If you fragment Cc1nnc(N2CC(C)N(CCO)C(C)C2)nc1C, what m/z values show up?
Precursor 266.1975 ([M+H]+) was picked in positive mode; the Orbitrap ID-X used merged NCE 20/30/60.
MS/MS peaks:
TALL: 165.113 [C8H13N4+],205.145 [C11H17N4+],266.198 [C13H24N5O+]. MEDIUM: 56.049 [C3H6N+],84.081 [C5H10N+],102.091 [C5H12NO+]. SHORT: 41.038 [C3H5+],42.034 [C2H4N+],58.065 [C3H8N+],70.065 [C4H8N+],79.054 [C6H7+],83.060,110.071 [C5H8N3+],125.082 [C5H9N4+],134.071 [C7H8N3+],148.087 [C8H10N3+],149.082 [C7H9N4+],208.156 [C10H18N5+].
